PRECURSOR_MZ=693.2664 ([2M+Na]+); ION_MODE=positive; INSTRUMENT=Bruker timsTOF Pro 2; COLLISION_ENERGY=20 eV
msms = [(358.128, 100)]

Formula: C18H17N5O2
